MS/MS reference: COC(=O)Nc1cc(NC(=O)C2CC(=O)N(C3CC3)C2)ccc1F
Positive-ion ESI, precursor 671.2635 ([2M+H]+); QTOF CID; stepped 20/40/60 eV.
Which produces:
strong (>30%): 336.135
medium (5-30%): 70.065 235.051 267.078
weak (<5%): 152.071
Collision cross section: 246.3
